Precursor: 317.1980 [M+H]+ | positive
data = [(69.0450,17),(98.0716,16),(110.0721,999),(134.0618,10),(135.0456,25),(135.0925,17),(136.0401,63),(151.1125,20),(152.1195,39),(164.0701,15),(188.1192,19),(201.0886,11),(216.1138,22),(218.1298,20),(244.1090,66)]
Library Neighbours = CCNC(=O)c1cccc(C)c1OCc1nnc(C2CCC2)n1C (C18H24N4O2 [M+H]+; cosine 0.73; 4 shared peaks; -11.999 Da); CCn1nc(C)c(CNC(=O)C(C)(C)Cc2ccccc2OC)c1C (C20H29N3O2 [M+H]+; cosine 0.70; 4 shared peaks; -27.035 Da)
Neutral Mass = 316.1899
Candidate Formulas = C17H24N4O2 (+2.5 ppm), C17H32OS2 (+4.0 ppm), C10H21FN10O (+7.4 ppm), C14H28N4O2S (-8.1 ppm), C14H25F5N2 (-9.7 ppm); 18 CHNOPSFCl formulas within 10 ppm
Formula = C17H24N4O2
Fragments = 244.1090 C13H14N3O2+; 110.0721 C5H8N3+
Smiles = Cc1ccc(OCc2nnc(C)n2C)c(C(=O)NCC(C)C)c1
Name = 2-[(4,5-dimethyl-4H-1,2,4-triazol-3-yl)methoxy]-5-methyl-N-(2-methylpropyl)benzamide
Instrument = Bruker timsTOF Pro 2
Collision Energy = 40 eV
Ccs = 182.9
